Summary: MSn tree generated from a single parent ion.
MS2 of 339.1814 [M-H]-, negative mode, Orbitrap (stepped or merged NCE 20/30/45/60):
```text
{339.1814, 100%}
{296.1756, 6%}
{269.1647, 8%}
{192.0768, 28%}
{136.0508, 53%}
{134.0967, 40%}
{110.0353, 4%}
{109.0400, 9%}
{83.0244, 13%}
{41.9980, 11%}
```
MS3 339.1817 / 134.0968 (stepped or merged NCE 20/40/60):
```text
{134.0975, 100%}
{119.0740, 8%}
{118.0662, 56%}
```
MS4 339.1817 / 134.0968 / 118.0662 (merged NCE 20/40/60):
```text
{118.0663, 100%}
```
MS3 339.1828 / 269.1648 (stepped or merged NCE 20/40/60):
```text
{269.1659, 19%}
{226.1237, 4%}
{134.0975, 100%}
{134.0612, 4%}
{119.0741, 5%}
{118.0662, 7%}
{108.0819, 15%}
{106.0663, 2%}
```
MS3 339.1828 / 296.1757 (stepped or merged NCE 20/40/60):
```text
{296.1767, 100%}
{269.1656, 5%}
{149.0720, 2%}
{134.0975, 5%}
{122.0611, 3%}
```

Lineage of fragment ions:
C19H23N4O2-, minus C10H11N3O2 gives C9H12N-, minus CH4 gives C8H8N-
C19H23N4O2-, minus CHNO gives C18H22N3O-
{"formula": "C19H24N4O2", "smiles": "N1(c2cn[nH]c(=O)c2)CCCC(C(=O)Nc2cccc(C(C)C)c2)C1", "name": "1-(6-OXO-1,6-DIHYDROPYRIDAZIN-4-YL)-N-[3-(PROPAN-2-YL)PHENYL]PIPERIDINE-3-CARBOXAMIDE"}
